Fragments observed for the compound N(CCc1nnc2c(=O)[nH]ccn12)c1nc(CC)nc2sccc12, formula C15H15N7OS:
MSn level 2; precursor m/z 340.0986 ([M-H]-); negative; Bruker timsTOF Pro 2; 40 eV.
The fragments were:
MAJOR [above 30% of base peak]: [108.0198, 149.0454 [C6H5N4O-]]
MODERATE [5-30%]: [150.0436]
CCS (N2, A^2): 193.3
